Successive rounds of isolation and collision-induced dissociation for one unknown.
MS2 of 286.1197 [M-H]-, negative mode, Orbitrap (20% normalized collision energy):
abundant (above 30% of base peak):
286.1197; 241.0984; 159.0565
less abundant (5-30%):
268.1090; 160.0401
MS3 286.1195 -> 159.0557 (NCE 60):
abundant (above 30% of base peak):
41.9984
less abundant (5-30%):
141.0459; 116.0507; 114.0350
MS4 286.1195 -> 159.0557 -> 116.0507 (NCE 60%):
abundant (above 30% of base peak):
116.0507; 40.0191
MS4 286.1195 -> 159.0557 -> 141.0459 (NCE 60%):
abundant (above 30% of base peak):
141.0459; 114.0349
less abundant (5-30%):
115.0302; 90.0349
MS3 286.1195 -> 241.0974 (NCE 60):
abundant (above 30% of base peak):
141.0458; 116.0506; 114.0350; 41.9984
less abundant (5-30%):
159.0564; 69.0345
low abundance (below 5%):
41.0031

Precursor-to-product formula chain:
C15H16N3O3- -(C6H9NO2)-> C9H7N2O- -(CHNO)-> C8H6N-
C15H16N3O3- -(C6H9NO2)-> C9H7N2O- -(H2O)-> C9H5N2-
C15H16N3O3- -(CH3NO)-> C14H13N2O2-
1. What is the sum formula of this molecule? C15H17N3O3
2. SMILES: C1CN(C(=O)c2cccc3cc[nH]c23)CCC1(O)C(N)=O
